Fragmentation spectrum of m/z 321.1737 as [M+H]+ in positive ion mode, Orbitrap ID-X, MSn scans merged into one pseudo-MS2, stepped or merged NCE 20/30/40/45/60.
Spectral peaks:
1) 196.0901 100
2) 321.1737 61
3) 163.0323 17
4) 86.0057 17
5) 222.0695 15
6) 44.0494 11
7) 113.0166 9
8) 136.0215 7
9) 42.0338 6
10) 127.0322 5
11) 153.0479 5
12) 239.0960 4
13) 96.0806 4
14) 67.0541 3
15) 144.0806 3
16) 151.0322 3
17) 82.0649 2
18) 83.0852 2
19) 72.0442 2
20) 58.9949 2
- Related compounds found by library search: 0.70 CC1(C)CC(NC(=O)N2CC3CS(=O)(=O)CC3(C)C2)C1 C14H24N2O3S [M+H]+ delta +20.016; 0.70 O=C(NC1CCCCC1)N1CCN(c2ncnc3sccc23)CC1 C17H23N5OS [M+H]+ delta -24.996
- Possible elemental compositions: C16H24N4OS (-2.1 ppm), C9H21FN10S (+2.8 ppm), C17H30Cl2O (-3.0 ppm), C8H23ClF2N8O (+4.0 ppm); 14 CHNOPSFCl formulas within 5 ppm
- Formula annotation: C16H24N4OS
- Formula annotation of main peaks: 196.0901 C9H14N3S+; 163.0323 C8H7N2S+; 86.0057 C3H4NS+
- Canonical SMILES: O=C(NC1CCCCC1)N1CC2CN(c3nccs3)CC2C1
